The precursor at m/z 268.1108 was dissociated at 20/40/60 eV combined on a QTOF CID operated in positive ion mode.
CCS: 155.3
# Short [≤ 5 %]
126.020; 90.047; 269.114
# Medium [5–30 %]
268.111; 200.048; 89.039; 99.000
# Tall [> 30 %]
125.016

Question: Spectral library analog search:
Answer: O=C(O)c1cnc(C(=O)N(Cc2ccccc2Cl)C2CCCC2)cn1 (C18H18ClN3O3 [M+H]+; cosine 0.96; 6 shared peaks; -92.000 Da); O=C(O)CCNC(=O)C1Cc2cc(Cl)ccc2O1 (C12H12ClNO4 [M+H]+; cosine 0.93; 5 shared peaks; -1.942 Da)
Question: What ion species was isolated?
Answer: [M+H]+
Question: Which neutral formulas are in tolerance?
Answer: C14H18ClNO2 (+3.4 ppm), C10H22NO3PS (-8.5 ppm), C17H14FNO (-9.1 ppm); 21 CHNOPSFCl formulas within 10 ppm
Question: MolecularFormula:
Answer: C14H18ClNO2
Question: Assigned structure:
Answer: O=C(O)CN(Cc1ccccc1Cl)C1CCCC1
